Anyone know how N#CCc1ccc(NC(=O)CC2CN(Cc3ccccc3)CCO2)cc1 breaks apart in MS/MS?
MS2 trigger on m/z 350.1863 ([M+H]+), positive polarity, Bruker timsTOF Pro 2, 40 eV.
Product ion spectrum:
mz,intensity,formula
91.0546,999,C7H7+
199.0874,901,C12H11N2O+
159.0686,194,C10H9NO+
172.0763,134,C11H10NO+
171.0919,127,C11H11N2+
131.0733,115,C9H9N+
130.0658,109,C9H8N+
143.0613,41,C9H7N2+
144.0811,41,C10H10N+
117.0577,27,C8H7N+
176.1070,22,C11H14NO+
